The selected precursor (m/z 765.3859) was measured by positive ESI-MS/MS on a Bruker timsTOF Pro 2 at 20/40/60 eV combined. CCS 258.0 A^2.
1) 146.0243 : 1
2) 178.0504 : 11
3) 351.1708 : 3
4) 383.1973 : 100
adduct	[2M+H]+
formula	C22H26N2O4
precursor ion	C44H53N4O8+
fragments	383.1973 C22H27N2O4+; 351.1708 C21H23N2O3+; 178.0504 C9H8NO3+
rdbe	11
groups	amide, methoxy, carbamate, benzene ring, piperidine
smiles	COC(=O)Nc1cccc(C(=O)N2CCC(Cc3ccc(OC)cc3)CC2)c1
name	methyl N-(3-{4-[(4-methoxyphenyl)methyl]piperidine-1-carbonyl}phenyl)carbamate
